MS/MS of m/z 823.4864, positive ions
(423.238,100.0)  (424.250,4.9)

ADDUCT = [2M+Na]+
NEUTRAL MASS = 400.2474
FORMULA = C22H32N4O3
INSTRUMENT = Bruker timsTOF Pro 2
COLLISION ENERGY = 60 eV
CCS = 291.2
